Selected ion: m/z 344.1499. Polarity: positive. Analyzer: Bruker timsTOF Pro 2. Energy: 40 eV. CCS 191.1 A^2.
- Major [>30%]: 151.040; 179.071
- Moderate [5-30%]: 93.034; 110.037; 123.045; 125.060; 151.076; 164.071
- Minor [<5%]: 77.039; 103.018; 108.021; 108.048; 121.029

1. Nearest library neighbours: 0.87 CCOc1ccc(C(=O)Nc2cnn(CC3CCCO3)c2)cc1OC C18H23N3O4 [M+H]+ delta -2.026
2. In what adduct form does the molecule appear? [M+H]+
3. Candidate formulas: C10H23FN5O5P (+1.6 ppm), C19H21NO5 (+1.9 ppm), C18H22N3O2P (-6.8 ppm), C12H26FN3O3S2 (+7.8 ppm), C12H21F4N5S (-8.0 ppm); 52 CHNOPSFCl formulas within 10 ppm
4. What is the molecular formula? C19H21NO5
5. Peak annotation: 179.071 C10H11O3+, 151.040 C8H7O3+, 123.045 C7H7O2+
6. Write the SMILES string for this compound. CCOC(=O)c1ccc(NC(=O)c2ccc(OC)c(OCC)c2)cc1
7. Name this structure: ethyl 4-(3-ethoxy-4-methoxybenzamido)benzoate
